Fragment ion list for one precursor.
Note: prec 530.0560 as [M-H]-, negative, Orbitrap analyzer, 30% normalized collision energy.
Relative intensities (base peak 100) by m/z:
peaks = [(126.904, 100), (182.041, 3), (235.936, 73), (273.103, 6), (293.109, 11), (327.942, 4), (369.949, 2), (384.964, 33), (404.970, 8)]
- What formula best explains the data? C21H21F3IN3O2
- Proposed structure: O=C(c1ccc(F)c(F)c1Nc1ccc(I)cc1F)N1CC(O)(C2CCCCN2)C1
- Which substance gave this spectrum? Cobimetinib
